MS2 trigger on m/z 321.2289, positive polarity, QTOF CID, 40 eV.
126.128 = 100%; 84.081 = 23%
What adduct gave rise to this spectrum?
[M+H]+
Neutral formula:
C17H28N4O2
Which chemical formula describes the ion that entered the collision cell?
C17H29N4O2+
Do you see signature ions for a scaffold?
84.081 = tetrahydropyridinium (piperidine type)
Enter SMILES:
Cc1nc(C2CCCN(C(=O)C3CCCCN3C(C)C)C2)no1
Compound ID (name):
3-(5-methyl-1,2,4-oxadiazol-3-yl)-1-[1-(propan-2-yl)piperidine-2-carbonyl]piperidine
